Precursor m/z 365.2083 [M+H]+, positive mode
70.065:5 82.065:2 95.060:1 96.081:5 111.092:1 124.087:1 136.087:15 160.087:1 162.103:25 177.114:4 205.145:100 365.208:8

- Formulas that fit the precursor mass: C12H25F5N6O (+0.1 ppm), C20H24N6O (-0.4 ppm), C12H26ClFN10 (-1.2 ppm), C17H33FN2OS2 (-2.2 ppm); 22 CHNOPSFCl formulas within 5 ppm
- Chemical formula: C20H24N6O
- Fragment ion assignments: 205.145 C11H17N4+; 177.114 C9H13N4+; 162.103 C9H12N3+; 136.087 C7H10N3+; 96.081 C6H10N+; 70.065 C4H8N+
- Which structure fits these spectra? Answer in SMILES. c1ccccc1-c1noc(CCN2CCCC(c3n[nH]c(C4CC4)n3)C2)n1
- Instrument: Orbitrap ID-X
- Which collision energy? NCE 20/30/60 merged
